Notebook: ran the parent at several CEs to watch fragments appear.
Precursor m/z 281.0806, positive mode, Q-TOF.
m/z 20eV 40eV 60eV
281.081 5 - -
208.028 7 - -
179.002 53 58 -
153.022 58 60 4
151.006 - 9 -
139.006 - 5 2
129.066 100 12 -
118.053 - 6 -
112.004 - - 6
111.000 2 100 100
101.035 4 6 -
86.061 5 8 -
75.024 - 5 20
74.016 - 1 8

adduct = [M+H]+
fragments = 179.002 C8H4ClN2O+; 153.022 C7H6ClN2+; 111.000 C6H4Cl+; 75.024 C6H3+
formula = C12H13ClN4O2
name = 2-{[3-(3-chlorophenyl)-1,2,4-oxadiazol-5-yl]amino}-N-ethylacetamide
smiles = CCNC(=O)CNc1nc(-c2cccc(Cl)c2)no1
